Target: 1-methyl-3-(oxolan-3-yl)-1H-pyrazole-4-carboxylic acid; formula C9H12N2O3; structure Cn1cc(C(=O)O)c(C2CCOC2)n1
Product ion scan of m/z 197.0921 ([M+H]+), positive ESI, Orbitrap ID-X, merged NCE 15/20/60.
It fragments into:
[42.0337: 4; 65.0383: 18; 92.0492: 14 <C6H6N+>; 95.0600: 12 <C5H7N2+>; 106.0648: 4 <C7H8N+>; 118.0522: 8 <C7H6N2+>; 123.0550: 11 <C6H7N2O+>; 123.0914: 6 <C7H11N2+>; 133.0759: 55 <C8H9N2+>; 151.0865: 36 <C8H11N2O+>; 179.0816: 100 <C9H11N2O2+>; 197.0923: 9 <C9H13N2O3+>]
